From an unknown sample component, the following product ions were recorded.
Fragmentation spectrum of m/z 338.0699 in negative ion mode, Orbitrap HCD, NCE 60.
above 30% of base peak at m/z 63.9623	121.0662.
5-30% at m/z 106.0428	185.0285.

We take [M-H]-, so the intact neutral weighs 338.0699 + 1.0073 = 339.0772 Da.
My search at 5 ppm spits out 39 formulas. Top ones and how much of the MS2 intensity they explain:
C13H19F2NO3S2 -0.8 ppm, 100%
C10H18ClN5O4S +1.1 ppm, 100%
C15H17NO6S -1.4 ppm, 100%
C9H18N5O5PS +1.6 ppm, 100%
C16H18FNO2S2 +2.6 ppm, 100%
Equal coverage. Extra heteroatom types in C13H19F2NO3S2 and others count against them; C15H17NO6S stands (-1.4 ppm, RDBE 8).
Peak-by-peak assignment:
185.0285 C8H9O3S-, loss of C7H7NO3
121.0662 C8H9O-, loss of C7H7NO5S
106.0428 C7H6O-, loss of C8H10NO5S
63.9623 O2S-, loss of C15H16NO4
Fragment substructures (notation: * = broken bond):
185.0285 *Cc1cc(OC)ccc1S(*)(=O)=O
121.0662 *Cc1cc(OC)ccc1*
106.0428 *c1ccc(OC)cc1*
Everything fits COc1ccc(S(=O)(=O)N(C)Cc2ccco2)c(CC(=O)O)c1, a C15H17NO6S molecule.
